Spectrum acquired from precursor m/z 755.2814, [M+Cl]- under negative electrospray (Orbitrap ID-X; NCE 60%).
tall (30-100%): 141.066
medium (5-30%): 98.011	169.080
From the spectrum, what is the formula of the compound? C37H48N6O5S2
Key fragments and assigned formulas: 169.080 C8H13N2S-
Does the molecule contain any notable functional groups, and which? amide, alcohol, urea, carbamate, benzene ring, thiazole
Structure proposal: CC(C)c1nc(CN(C)C(=O)NC(C(=O)NC(Cc2ccccc2)CC(O)C(Cc2ccccc2)NC(=O)OCc2cncs2)C(C)C)cs1
Common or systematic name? ritonavir
